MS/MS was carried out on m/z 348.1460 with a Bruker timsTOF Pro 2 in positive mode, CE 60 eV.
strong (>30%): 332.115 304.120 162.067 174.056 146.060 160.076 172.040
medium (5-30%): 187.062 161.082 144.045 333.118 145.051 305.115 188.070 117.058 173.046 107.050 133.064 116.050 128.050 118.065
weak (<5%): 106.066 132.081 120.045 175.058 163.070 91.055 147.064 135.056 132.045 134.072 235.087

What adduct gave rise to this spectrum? [M+H]+
Neutral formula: C19H17N5O2
Which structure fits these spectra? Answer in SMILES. CC1(C)C(=O)Nc2ccc(C(=O)Nc3ccc(-n4cnnc4)cc3)cc21
